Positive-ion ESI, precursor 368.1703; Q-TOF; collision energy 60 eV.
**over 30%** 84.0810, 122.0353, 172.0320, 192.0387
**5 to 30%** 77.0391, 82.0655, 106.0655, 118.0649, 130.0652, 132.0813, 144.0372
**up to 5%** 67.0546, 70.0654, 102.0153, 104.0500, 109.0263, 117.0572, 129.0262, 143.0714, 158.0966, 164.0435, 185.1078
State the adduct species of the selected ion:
[M+H]+
Neutral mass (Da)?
367.1620
Which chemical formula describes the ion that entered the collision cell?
C17H21F3N5O+
Q: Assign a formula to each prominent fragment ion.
192.0387 C6H5F3N3O+; 172.0320 C6H4F2N3O+; 122.0353 C5H4N3O+; 106.0655 C7H8N+; 84.0810 C5H10N+
Annotation, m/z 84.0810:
C5H10N+
Neutral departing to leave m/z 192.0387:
C11H16N2
Which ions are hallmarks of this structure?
84.0810 = tetrahydropyridinium (piperidine type), 77.0391 = phenyl
Predicted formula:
C17H20F3N5O
Number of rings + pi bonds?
9
Predicted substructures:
aniline nitrogen; urea; benzene ring; piperidine; pyrazole; trifluoromethyl
Which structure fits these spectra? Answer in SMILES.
O=C(Nc1ccn(CC(F)(F)F)n1)N1CCCC(Nc2ccccc2)C1
